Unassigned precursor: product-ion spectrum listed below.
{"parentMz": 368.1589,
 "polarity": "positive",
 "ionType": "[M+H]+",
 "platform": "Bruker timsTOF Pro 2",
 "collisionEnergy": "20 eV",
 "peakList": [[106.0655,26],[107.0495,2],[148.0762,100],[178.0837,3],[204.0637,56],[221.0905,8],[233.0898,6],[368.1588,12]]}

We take [M+H]+, so the intact neutral weighs 368.1589 - 1.0073 = 367.1516 Da.
Exam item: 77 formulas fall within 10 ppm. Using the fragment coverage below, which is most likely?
C13H18FN9O3 -0.1 ppm, 100%
C11H20F3N9S +0.5 ppm, 100%
C18H20F3N3O2 +2.3 ppm, 100%
C16H17N9O2 +3.0 ppm, 100%
C20H21N3O4 -4.3 ppm, 100%
Both C18H20F3N3O2 and C16H17N9O2 account for the product ions equally. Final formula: C18H20F3N3O2 (+2.3 ppm, RDBE 9).
Assign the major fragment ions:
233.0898 C10H12F3N2O+, loss of C8H9NO
221.0905 C9H12F3N2O+, loss of C9H9NO
204.0637 C9H9F3NO+, loss of C9H12N2O
148.0762 C9H10NO+, loss of C9H11F3N2O
106.0655 C7H8N+, loss of C11H13F3N2O2
Which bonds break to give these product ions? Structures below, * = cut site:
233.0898 *CNC(=O)c1cc(C)n(CC(F)(F)F)c1C
221.0905 *NC(=O)c1cc(C)n(CC(F)(F)F)c1C
204.0637 *C(=O)c1cc(C)n(CC(F)(F)F)c1C
148.0762 *Cc1ccc(NC(C)=O)cc1
The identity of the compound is O=C(C)Nc1ccc(CNC(=O)c2cc(C)n(CC(F)(F)F)c2C)cc1, formula C18H20F3N3O2.
